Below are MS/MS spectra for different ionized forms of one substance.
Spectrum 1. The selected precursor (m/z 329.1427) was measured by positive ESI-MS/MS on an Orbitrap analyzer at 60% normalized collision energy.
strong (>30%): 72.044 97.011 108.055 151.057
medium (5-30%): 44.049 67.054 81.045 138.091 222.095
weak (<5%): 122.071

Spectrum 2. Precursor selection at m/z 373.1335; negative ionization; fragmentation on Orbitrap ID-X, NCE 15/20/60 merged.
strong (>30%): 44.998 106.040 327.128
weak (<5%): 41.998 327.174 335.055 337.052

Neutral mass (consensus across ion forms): 328.1354 from 329.1427 as [M+H]+, 328.1353 from 373.1335 as [M+HCOO]-
Formula: C17H20N4OS
Fragments: from the [M+H]+ precursor, 151.057 C9H11S+; 108.055 C5H6N3+; 97.011 C5H5S+; 72.044 C3H6NO+; 67.054 C5H7+
Smiles: O=C(NCCn1ccn2nccc12)C1(c2cccs2)CCCC1
